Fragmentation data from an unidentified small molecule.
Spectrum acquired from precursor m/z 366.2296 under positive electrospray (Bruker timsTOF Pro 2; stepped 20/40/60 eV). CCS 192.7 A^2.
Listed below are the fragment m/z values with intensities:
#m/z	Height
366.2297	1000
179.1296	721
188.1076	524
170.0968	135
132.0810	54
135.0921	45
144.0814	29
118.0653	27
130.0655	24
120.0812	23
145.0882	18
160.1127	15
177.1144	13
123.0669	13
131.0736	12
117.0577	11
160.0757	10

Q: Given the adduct [M+H]+, what is the neutral mass? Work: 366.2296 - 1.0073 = 365.2223 Da.
10 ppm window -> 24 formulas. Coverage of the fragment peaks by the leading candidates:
C18H28FN5O2 -1.0 ppm, 100%
C21H27N5O +2.1 ppm, 99%
C18H31N5OS -7.1 ppm, 99%
Rather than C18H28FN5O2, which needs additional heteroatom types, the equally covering C21H27N5O is selected (+2.1 ppm, RDBE 11).
Explained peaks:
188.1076 C12H14NO+, loss of C9H14N4
179.1296 C9H15N4+, loss of C12H13NO
170.0968 C12H12N+, loss of C9H16N4O
135.0921 C8H11N2+, loss of C13H17N3O
132.0810 C9H10N+, loss of C12H18N4O
Annotation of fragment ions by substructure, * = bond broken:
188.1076 *C(C)c1cccc(N2CCCC2=O)c1
179.1296 *Nc1cc(N2CCCCC2)ncn1
The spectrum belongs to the C21H27N5O compound CC(Nc1cc(N2CCCCC2)ncn1)c1cccc(N2CCCC2=O)c1.
